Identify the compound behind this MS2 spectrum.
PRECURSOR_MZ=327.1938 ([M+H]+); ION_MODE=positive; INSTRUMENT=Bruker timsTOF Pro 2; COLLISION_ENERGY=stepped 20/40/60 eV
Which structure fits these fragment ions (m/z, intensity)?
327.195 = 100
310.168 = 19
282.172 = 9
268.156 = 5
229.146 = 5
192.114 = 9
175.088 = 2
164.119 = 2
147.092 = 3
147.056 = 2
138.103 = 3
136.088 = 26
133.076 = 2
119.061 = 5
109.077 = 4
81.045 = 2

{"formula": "C17H22N6O", "smiles": "c1(C2CC2)nccc(NC2CCC(=O)NC2c2cnn(CC)c2)n1"}
